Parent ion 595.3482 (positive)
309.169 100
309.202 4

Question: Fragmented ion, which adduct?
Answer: [2M+Na]+
Question: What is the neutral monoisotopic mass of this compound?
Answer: 286.1794
Question: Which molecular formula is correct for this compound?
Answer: C16H22N4O
Question: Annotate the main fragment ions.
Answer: 309.169 C16H22N4NaO+
Question: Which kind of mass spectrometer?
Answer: Bruker timsTOF Pro 2
Question: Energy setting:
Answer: 20 eV
Question: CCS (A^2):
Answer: 281.3
